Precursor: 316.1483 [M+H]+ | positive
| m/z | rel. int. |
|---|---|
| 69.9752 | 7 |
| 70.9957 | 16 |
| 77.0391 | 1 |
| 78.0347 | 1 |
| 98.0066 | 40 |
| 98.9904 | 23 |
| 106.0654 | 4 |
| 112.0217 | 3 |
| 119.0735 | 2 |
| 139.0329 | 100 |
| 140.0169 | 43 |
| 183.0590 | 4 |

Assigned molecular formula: C17H21N3OS
Peak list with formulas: 183.0590 C8H11N2OS+, 140.0169 C6H6NOS+, 139.0329 C6H7N2S+, 106.0654 C7H8N+, 98.0066 C4H4NS+
Report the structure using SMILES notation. c1(C)sc(C)nc1C(=O)N1CCN(C)CC1c1ccccc1
Instrument: Bruker timsTOF Pro 2
CE: 60 eV
CCS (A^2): 177.5
